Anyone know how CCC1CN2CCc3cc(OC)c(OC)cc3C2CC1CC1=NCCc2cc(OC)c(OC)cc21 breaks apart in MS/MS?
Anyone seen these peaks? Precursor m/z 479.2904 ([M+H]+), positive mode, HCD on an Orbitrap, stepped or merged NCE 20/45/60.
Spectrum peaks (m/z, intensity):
165.0910 6
190.0864 5
192.1020 7
205.1100 7
228.1388 4
242.1179 13
243.1254 4
256.1333 15
257.1416 9
272.1647 100
274.1805 26
479.2909 81
